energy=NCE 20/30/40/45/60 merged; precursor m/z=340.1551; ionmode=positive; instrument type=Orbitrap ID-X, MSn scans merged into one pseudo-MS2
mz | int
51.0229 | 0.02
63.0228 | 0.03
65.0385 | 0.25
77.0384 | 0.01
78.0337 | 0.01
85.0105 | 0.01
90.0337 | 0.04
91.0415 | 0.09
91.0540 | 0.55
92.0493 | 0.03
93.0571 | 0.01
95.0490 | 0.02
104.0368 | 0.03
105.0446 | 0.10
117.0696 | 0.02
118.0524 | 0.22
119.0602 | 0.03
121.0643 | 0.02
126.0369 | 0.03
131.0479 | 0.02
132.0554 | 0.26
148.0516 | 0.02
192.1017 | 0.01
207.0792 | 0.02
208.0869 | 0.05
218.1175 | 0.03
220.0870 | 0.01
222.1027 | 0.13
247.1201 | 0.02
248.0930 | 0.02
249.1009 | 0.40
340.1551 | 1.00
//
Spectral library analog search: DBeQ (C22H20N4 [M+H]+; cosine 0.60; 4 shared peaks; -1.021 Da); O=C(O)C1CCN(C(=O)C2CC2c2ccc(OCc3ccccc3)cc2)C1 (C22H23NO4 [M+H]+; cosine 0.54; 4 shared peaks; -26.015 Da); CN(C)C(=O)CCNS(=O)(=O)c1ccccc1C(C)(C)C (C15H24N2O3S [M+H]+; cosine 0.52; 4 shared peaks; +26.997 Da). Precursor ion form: [M+H]+. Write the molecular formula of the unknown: C21H17N5. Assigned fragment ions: 249.1009 C14H11N5+, 91.0540 C7H7+, 91.0415 C6H5N+. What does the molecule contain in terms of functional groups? aniline nitrogen, benzene ring, imidazole. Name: 9-benzyl-N-phenyl-9H-[1,2,4]triazolo[4,3-a]benzimidazol-3-amine. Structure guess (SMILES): c1ccc(Cn2c3ccccc3n3c(Nc4ccccc4)nnc23)cc1.
